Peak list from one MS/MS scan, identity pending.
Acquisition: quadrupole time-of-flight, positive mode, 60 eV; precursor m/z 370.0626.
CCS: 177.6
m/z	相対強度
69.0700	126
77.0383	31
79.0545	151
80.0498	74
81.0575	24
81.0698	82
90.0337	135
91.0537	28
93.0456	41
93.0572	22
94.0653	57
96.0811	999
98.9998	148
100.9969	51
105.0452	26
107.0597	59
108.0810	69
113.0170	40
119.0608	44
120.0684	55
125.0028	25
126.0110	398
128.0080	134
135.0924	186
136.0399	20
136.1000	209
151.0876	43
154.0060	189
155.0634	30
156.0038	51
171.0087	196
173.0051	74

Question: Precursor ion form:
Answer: [M+H]+
Question: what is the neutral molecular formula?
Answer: C15H16ClN3O4S
Question: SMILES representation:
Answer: C1CCc2nc(S(=O)(=O)Nc3ccc(Cl)c(C(=O)O)c3)cn2C1C
